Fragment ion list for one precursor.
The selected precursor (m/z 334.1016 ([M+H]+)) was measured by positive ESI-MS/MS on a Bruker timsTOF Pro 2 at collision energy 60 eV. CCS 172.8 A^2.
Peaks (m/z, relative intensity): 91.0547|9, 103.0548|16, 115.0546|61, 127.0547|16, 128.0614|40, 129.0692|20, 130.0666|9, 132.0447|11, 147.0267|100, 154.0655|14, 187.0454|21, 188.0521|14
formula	C19H15N3OS
smiles	O=c1c2ccccc2cnn1Cc1nc(Cc2ccccc2)cs1
